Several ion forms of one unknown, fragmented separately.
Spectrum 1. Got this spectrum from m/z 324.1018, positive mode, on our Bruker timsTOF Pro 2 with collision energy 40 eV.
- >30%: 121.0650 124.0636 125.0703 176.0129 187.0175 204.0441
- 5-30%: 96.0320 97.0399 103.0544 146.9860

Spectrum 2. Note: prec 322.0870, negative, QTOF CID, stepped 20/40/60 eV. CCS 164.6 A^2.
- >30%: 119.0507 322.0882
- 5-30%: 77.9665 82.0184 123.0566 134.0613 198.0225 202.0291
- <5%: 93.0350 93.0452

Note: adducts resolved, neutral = 323.0945 from 324.1018 as [M+H]+; 323.0943 from 322.0870 as [M-H]-.
1. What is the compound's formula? C14H17N3O4S
2. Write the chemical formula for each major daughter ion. from the [M+H]+ precursor, 124.0636 C6H8N2O+; 121.0650 C8H9O+; 103.0544 C8H7+; 97.0399 C4H5N2O+; 96.0320 C4H4N2O+
3. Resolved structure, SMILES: CC(NS(=O)(=O)c1cnn2c1OCCC2)c1cccc(O)c1
4. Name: N-[(1R)-1-(3-hydroxyphenyl)ethyl]-5H,6H,7H-pyrazolo[3,2-b][1,3]oxazine-3-sulfonamide
